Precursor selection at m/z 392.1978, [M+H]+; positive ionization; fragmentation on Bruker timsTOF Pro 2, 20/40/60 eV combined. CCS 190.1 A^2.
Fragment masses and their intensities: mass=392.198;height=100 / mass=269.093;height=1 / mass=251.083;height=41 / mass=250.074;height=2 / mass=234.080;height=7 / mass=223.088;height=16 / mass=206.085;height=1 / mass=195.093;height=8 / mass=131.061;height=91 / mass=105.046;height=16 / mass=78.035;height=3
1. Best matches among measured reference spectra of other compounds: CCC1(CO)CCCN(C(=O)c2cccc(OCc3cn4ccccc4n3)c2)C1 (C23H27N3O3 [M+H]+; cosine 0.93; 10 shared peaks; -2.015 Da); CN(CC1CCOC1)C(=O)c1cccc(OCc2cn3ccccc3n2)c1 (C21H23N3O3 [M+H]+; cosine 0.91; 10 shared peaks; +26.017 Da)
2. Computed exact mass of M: 391.1896
3. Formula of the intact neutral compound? C23H25N3O3
4. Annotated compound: N-cyclopropyl-3-({imidazo[1,2-a]pyridin-2-yl}methoxy)-N-[(oxolan-3-yl)methyl]benzamide
5. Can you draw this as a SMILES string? O=C(c1cccc(OCc2cn3ccccc3n2)c1)N(CC1CCOC1)C1CC1
